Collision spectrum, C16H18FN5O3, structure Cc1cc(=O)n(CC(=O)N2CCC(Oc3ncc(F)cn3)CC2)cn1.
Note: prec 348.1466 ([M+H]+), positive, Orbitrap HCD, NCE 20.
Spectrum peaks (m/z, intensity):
(84.081, 23)|(115.030, 2)|(151.050, 100)|(198.104, 20)|(234.124, 5)|(348.144, 3)
